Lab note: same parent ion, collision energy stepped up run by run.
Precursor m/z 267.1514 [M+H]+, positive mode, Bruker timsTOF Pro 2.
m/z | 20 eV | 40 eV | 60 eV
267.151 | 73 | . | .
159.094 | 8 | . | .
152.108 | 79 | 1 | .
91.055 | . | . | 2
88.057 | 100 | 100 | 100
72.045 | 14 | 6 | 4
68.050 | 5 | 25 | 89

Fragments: 88.057 C4H7FN+, 72.045 C3H6NO+, 68.050 C4H6N+
Formula: C14H19FN2O2
Smiles: c1(OCCNC(=O)C2CC(F)CN2)ccccc1C
